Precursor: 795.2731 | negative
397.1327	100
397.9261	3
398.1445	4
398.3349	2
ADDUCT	[2M-H]-
FORMULA	C20H22N4O3S
INSTRUMENT	Bruker timsTOF Pro 2
COLLISION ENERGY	60 eV
CCS	270.6
